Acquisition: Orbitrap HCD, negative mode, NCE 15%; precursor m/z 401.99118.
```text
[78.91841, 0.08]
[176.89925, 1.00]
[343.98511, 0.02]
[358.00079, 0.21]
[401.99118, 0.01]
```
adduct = [M-H]-
formula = C17H14BrN3O2S
name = Lesinurad
smiles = O=C(O)CSc1nnc(Br)n1-c1ccc(C2CC2)c2ccccc12
